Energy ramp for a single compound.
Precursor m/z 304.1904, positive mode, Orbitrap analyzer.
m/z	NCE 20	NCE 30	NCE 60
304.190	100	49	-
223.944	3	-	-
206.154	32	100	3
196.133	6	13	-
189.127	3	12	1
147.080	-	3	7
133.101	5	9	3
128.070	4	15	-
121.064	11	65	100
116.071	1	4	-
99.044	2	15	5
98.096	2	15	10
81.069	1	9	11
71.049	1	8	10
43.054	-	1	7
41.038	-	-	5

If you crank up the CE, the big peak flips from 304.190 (C18H26NO3+) to 121.064 (C8H9O+).
{"adduct": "[M+H]+", "fragments": "206.154 C13H20NO+, 196.133 C11H18NO2+, 189.127 C13H17O+, 128.070 C6H10NO2+, 121.064 C8H9O+, 99.044 C5H7O2+, 98.096 C6H12N+, 81.069 C6H9+", "formula": "C18H25NO3", "smiles": "c1cc(OC)ccc1C1CCCCN(C(=O)C2CCOC2)C1"}
